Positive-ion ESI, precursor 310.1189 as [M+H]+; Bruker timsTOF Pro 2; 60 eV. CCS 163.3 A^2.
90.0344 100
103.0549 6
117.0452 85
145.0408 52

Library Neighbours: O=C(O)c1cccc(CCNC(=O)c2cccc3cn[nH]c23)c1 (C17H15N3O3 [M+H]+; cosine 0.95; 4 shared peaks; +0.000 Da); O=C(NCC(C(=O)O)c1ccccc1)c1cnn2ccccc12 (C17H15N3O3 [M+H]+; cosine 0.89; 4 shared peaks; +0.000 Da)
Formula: C17H15N3O3
Fragments: 145.0408 C8H5N2O+; 117.0452 C7H5N2+; 103.0549 C8H7+
Smiles: c1(C(=O)O)ccc(CCNC(=O)c2cccc3cn[nH]c23)cc1
